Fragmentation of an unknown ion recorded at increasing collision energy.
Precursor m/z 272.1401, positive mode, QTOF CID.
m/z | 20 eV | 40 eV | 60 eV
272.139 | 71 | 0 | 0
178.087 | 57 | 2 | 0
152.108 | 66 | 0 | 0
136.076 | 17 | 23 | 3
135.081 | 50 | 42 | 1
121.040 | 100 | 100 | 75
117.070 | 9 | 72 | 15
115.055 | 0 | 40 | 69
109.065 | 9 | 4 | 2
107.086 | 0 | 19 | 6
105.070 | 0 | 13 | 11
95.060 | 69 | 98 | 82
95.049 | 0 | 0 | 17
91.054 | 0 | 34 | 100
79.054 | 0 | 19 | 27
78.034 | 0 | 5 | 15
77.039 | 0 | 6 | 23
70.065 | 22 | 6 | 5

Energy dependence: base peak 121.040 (C6H5N2O+) at low CE -> 91.054 (C7H7+) at high CE.
State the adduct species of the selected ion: [M+H]+
Product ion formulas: 178.087 C10H12NO2+, 152.108 C9H14NO+, 136.076 C8H10NO+, 135.081 C9H11O+, 121.040 C6H5N2O+, 117.070 C9H9+, 115.055 C9H7+, 107.086 C8H11+
Write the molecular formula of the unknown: C15H17N3O2
Molecular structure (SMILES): n1ccc(NC(=O)N2CCCC2c2ccc(C)o2)cc1
